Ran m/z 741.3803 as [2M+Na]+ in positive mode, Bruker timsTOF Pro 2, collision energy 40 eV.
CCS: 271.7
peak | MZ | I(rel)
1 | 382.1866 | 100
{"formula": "C18H25N5O3", "precursor_ion": "C36H50N10NaO6+"}
